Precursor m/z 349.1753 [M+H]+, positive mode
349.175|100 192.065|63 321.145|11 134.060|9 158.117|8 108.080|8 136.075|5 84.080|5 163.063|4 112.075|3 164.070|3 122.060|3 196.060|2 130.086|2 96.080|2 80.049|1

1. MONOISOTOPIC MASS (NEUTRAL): 348.1685
2. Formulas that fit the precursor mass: C18H24N2O5 (-1.4 ppm), C17H30FO2PS (-2.3 ppm), C11H21FN8O4 (+3.0 ppm), C15H25FN2O6 (-4.7 ppm); 27 CHNOPSFCl formulas within 5 ppm
3. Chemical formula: C18H24N2O5
4. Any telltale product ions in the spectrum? 84.080 = tetrahydropyridinium (piperidine type)
5. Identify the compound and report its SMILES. CCOC(=O)C1CCCN(C(=O)c2c(OC)cc(=O)n3c2CCC3)C1
6. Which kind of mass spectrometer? Orbitrap ID-X
7. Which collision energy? NCE 20/45/60 merged
